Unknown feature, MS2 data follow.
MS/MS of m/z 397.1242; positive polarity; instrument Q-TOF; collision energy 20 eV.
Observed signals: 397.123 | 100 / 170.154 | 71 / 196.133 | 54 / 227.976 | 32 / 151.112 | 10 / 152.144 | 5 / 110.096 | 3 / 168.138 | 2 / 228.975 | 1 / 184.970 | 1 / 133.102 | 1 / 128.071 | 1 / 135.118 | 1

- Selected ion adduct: [M+H]+
- Proposed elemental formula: C17H25BrN4O2
- Can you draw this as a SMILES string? CC(NC(=O)N1CCCC(C2CCCCO2)C1)c1ncc(Br)cn1
